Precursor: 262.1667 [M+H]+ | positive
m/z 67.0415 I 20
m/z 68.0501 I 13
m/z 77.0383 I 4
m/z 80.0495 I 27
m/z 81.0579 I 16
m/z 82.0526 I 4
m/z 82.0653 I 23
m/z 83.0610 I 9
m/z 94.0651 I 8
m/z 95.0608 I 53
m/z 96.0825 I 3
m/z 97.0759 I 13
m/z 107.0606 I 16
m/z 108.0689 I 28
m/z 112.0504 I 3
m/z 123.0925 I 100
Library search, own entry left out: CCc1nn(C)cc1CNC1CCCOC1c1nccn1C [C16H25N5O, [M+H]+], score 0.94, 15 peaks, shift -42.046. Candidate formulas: C13H19N5O (+1.8 ppm), C10H20FN5O2 (-2.6 ppm), C12H24ClN3O (-5.2 ppm), C8H19F4N5 (+6.8 ppm); 7 CHNOPSFCl formulas within 10 ppm. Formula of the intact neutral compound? C13H19N5O. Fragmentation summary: 123.0925 C7H11N2+; 108.0689 C6H8N2+; 107.0606 C6H7N2+; 97.0759 C5H9N2+; 95.0608 C5H7N2+; 94.0651 C6H8N+; 83.0610 C4H7N2+; 80.0495 C5H6N+. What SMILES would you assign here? n1cnc(OCC)cc1NCc1cn(C)nc1CC. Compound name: 6-ethoxy-N-[(3-ethyl-1-methyl-1H-pyrazol-4-yl)methyl]pyrimidin-4-amine. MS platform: Bruker timsTOF Pro 2. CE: 60 eV. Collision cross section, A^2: 164.3.
